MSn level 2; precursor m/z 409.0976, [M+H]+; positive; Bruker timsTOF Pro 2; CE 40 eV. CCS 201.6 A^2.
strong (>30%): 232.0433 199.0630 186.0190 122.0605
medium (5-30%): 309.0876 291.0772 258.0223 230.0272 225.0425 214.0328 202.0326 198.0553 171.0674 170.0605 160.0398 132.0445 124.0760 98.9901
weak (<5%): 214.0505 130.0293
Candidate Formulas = C20H13F5N2O2 (+1.5 ppm), C12H20F3N2O8P (-1.5 ppm), C20H16N4O4S (+2.7 ppm), C14H21FN4O5S2 (-8.4 ppm); 227 CHNOPSFCl formulas within 10 ppm
Formula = C20H16N4O4S
Groups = amide, methoxy, benzene ring, furan
Smiles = c1(C)nnsc1C(=O)Nc1c(C(=O)Nc2ccc(OC)cc2)oc2ccccc12
